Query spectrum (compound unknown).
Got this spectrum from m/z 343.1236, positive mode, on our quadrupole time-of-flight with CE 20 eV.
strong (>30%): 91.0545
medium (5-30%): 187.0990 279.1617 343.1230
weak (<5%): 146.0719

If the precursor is [M+H]+, then M = 343.1236 - 1.0073 = 342.1163 Da.
Within 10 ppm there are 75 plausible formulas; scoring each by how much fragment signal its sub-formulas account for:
C14H19FN4O3S +0.4 ppm, 100%
C15H23N2O3PS -1.1 ppm, 100%
C16H23ClN2O2S -1.6 ppm, 100%
C17H18N4O2S +3.7 ppm, 100%
Parsimony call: C17H18N4O2S (+3.7 ppm, RDBE 11) beats C14H19FN4O3S, which covers the fragments equally but needs more heteroatom kinds.
Here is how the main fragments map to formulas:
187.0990 C10H11N4+, loss of C7H8O2S
146.0719 C8H8N3+, loss of C9H11NO2S
91.0545 C7H7+, loss of C10H12N4O2S; benzyl/tropylium
Give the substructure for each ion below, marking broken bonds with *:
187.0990 *N1CCN(c2cc(C#N)ccn2)CC1
91.0545 *Cc1ccccc1
Structure: C1CN(c2cc(C#N)ccn2)CCN1S(=O)(=O)Cc1ccccc1 (C17H18N4O2S).
